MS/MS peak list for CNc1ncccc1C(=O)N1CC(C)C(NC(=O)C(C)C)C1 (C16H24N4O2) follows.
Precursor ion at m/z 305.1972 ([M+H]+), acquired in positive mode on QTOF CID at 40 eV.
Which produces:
78.0345 76 C5H4N+
80.0497 79 C5H6N+
84.0812 44 C5H10N+
101.1076 21 C5H13N2+
107.0607 102 C6H7N2+
108.0448 402 C6H6NO+
135.0559 999 C7H7N2O+
171.1499 39 C9H19N2O+
